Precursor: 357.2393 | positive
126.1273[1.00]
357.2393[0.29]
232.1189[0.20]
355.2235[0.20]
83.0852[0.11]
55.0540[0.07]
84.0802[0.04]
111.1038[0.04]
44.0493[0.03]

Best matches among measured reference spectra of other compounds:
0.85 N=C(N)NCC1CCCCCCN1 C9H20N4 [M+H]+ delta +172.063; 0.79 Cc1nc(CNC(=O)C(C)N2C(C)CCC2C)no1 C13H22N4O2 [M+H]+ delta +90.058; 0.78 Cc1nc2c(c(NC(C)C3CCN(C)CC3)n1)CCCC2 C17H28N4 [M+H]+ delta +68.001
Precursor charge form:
[M+H]+
Which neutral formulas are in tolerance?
C19H36N2S2 (+0.1 ppm), C19H28N6O (-1.2 ppm), C21H37ClS (+4.4 ppm), C16H29FN6O2 (-4.4 ppm), C13H33ClN6O3 (+4.9 ppm); 13 CHNOPSFCl formulas within 5 ppm
Provide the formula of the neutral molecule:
C19H28N6O
Key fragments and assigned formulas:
232.1189 C11H14N5O+, 126.1273 C8H16N+, 83.0852 C6H11+
Canonical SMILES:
CCOc1ccc(Nc2nc(N)nc(CN3CC(C)CC(C)C3)n2)cc1
Which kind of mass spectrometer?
Orbitrap ID-X
CE:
45% (normalized)
